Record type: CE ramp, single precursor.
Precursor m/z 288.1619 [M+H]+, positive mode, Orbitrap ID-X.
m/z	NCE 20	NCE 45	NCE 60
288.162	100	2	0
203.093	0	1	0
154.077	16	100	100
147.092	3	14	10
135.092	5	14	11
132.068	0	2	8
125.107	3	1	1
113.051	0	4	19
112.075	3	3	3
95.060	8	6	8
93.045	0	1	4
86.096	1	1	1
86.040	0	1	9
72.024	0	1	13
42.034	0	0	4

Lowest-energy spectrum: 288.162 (C15H19FN5+) on top. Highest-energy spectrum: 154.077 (C7H9FN3+) on top.
{"formula": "C15H18FN5", "smiles": "Cc1cc(C)nc(C2CN(c3nc(C)nc(C)c3F)C2)n1", "name": "4-[3-(4,6-dimethylpyrimidin-2-yl)azetidin-1-yl]-5-fluoro-2,6-dimethylpyrimidine"}
